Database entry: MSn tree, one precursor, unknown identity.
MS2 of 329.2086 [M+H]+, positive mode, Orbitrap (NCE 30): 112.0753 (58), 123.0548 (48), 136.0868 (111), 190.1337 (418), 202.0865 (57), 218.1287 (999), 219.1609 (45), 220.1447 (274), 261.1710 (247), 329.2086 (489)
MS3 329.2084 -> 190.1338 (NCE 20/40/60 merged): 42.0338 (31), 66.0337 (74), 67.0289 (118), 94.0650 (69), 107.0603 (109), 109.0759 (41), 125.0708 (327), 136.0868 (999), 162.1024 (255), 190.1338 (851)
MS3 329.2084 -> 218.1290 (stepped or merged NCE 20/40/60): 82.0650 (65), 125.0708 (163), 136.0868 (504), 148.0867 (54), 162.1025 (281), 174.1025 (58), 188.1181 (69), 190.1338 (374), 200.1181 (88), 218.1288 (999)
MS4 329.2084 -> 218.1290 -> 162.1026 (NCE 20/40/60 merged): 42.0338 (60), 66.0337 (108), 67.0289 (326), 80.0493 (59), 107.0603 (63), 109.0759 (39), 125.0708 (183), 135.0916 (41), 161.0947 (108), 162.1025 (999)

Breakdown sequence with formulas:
C17H25N6O+ -(C6H9N3O)-> C11H16N3+
C17H25N6O+ -(C5H9N3)-> C12H16N3O+ -(C3H4O)-> C9H12N3+
1. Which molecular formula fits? C17H24N6O
2. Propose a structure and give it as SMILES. C1CC(C(=O)NCCn2cccn2)CCN1c1nc(C)cc(C)n1
